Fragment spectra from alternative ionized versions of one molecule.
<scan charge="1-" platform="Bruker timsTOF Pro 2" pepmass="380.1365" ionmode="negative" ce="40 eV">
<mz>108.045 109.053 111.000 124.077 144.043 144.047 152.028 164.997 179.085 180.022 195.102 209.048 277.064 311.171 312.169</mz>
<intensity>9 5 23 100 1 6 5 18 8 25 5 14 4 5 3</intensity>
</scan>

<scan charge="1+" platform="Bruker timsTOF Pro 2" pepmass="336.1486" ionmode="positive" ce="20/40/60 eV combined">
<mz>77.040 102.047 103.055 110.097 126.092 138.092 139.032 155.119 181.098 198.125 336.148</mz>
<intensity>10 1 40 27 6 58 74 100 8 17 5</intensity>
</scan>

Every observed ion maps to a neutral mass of 335.1383 from 380.1365 as [M+HCOO]-, 335.1413 from 336.1486 as [M+H]+.
1. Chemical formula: C17H22ClN3O2
2. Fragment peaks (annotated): from the [M+HCOO]- precursor, 209.048 C10H10ClN2O-, 180.022 C9H7ClNO-, 124.077 C7H10NO-, 111.000 C6H4Cl-, 108.045 C6H6NO-
3. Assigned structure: c1cc(C(C)NC(=O)NCc2nc(C(C)(C)C)co2)ccc1Cl
